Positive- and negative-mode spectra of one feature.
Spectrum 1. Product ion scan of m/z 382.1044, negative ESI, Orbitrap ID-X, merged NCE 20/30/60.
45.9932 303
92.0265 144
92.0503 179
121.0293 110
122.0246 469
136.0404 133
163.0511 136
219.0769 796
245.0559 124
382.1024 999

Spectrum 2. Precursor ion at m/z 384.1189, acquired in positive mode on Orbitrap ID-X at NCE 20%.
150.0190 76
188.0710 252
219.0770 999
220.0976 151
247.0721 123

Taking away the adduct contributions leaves 383.1117 from 382.1044 as [M-H]-, 383.1116 from 384.1189 as [M+H]+.
Formula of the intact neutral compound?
C19H17N3O6
Formula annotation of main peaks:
from the [M-H]- precursor, 219.0769 C11H11N2O3-; 163.0511 C8H7N2O2-; 122.0246 C6H4NO2-; 92.0503 C6H6N-; 45.9932 NO2-
Annotated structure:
O=C(O)c1ccccc1NC(=O)C1CCCN1C(=O)c1ccc([N+](=O)[O-])cc1
